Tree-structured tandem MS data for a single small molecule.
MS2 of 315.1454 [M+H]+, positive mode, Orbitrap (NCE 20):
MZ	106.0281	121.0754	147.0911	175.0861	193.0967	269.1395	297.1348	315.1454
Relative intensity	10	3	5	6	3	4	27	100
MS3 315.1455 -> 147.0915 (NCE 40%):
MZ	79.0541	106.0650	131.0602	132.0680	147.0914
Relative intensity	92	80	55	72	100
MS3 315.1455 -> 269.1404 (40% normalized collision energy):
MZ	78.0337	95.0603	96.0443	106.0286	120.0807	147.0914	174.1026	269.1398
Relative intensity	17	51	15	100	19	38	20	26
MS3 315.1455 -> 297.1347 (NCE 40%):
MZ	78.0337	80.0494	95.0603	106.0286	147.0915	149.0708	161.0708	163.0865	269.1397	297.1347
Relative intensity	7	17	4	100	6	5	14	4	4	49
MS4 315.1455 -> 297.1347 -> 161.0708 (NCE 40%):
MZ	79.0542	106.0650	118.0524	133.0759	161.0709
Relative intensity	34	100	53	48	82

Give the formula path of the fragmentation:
C16H19N4O3+ -(C7H8N2O3)-> C9H11N2+
C16H19N4O3+ -(CH2O2)-> C15H17N4O+
C16H19N4O3+ -(H2O)-> C16H17N4O2+ -(C7H8N2O)-> C9H9N2O+
So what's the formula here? C16H18N4O3. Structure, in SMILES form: Cn1cc(C2CC(C(=O)O)CN(C(=O)c3ccncc3)C2)cn1.
